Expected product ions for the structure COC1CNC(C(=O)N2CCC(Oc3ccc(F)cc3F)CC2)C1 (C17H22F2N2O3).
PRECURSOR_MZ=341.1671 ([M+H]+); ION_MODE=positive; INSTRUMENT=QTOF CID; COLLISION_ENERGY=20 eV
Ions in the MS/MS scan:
# m/z|Relative intensity
68.050|5
100.076|62
214.105|78
341.168|100
Collision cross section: 178.6
